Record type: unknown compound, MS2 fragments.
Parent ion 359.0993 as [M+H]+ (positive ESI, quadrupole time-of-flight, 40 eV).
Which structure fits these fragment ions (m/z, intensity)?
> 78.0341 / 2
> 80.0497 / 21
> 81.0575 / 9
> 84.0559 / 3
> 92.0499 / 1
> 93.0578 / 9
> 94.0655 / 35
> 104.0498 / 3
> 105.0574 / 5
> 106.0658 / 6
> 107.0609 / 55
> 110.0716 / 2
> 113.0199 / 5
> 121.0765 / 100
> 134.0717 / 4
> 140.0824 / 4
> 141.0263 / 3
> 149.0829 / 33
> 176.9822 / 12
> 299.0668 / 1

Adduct [M+H]+ -> M = 359.0993 - 1.0073 = 358.0920 Da
Of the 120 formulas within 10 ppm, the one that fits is C14H16F2N4O3S (+2.5 ppm, RDBE 8).
Here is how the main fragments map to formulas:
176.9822 C6H3F2O2S+, loss of C8H14N4O
140.0824 C6H10N3O+, loss of C8H7F2NO2S
134.0717 C7H8N3+, loss of C7H9F2NO3S
121.0765 C7H9N2+, loss of C7H8F2N2O3S
113.0199 C6H3F2+, loss of C8H14N4O3S
107.0609 C6H7N2+, loss of C8H10F2N2O3S
80.0497 C5H6N+, loss of C9H11F2N3O3S
Fragments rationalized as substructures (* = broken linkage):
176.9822 *S(=O)(=O)c1cccc(F)c1F
140.0824 *C(OC)C(*)c1cn(C)nn1
113.0199 *c1cccc(F)c1F
With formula C14H16F2N4O3S, the structure that explains the spectrum is COC1CN(S(=O)(=O)c2cccc(F)c2F)CC1c1cn(C)nn1.
